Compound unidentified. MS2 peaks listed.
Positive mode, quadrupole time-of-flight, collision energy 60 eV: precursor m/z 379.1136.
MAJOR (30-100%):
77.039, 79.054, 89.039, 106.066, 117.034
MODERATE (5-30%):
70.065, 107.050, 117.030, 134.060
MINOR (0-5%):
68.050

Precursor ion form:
[M+H]+
State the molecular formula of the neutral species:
C18H19FN2O4S
functional_groups:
amide; sulfonamide; benzene ring; pyrrolidine; aryl fluoride
Identified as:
3-{[3-(2-fluorophenoxy)pyrrolidin-1-yl]sulfonyl}-5-methylbenzamide
Report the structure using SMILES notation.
Cc1cc(C(N)=O)cc(S(=O)(=O)N2CCC(Oc3ccccc3F)C2)c1
